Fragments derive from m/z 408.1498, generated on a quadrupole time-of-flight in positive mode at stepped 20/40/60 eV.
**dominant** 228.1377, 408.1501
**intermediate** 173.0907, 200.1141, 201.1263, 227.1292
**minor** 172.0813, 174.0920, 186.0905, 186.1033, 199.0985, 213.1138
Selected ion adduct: [M+H]+
Neutral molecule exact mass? 407.1416
Can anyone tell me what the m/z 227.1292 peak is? C13H15N4+
Anyone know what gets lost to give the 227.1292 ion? C8H7NO2S
Composition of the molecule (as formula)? C21H21N5O2S
Proposed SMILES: c1ccc(NS(=O)(=O)Cc2ccc(C#N)cc2)cc1-c1nnc2n1CCCCC2
